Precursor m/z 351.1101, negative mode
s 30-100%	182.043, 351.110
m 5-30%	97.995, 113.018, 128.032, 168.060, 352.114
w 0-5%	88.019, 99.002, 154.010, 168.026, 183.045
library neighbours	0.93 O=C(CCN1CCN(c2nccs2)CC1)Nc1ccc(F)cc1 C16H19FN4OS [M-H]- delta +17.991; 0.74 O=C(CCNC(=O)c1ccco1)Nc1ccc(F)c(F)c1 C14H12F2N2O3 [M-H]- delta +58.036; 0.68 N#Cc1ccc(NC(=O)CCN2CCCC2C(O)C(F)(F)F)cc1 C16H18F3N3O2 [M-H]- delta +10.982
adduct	[M-H]-
neutral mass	352.1169
formula	C16H18F2N4OS
fragments	182.043 C9H6F2NO-; 168.060 C7H10N3S-; 128.032 C6H4F2N-; 113.018 C4H5N2S-; 97.995 C3H2N2S-
smiles	O=C(CCN1CCN(c2nccs2)CC1)Nc1ccc(F)c(F)c1
instrument	Bruker timsTOF Pro 2
collision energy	20/40/60 eV combined
ccs	186.4
